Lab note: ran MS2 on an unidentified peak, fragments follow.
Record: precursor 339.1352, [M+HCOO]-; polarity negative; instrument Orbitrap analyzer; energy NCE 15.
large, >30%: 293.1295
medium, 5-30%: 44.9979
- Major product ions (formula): 293.1295 C18H17N2O2-
- Based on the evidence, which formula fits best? C18H18N2O2
- Identify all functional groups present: amide; lactam; benzene ring
- What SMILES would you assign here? CC1(C)C(=O)Nc2cc(C(=O)NCc3ccccc3)ccc21
